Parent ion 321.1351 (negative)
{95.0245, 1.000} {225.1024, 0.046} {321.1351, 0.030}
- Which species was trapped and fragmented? [M-H]-
- Give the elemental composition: C18H18N4O2
- Assign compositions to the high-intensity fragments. 225.1024 C14H13N2O-; 95.0245 C4H3N2O-
- Which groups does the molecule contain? amide, nitrile, benzene ring, pyrimidine
- Predicted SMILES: N#Cc1ccc(C(=O)NC2CCC(Oc3ncccn3)CC2)cc1
- Instrument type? Orbitrap ID-X
- Collision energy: NCE 15%
